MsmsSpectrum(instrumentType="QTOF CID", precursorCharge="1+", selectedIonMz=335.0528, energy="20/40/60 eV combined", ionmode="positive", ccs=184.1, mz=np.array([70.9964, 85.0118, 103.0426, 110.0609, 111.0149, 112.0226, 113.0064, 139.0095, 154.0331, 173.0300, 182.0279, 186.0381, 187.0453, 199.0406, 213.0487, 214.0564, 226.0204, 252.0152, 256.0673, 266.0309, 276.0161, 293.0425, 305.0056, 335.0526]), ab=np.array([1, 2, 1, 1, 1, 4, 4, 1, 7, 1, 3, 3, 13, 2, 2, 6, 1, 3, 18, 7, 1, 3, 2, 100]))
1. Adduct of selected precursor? [M+H]+
2. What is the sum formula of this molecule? C15H14N2O3S2
3. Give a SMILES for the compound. Cc1noc(C)c1-c1csc(-c2ccc(S(C)(=O)=O)cc2)n1
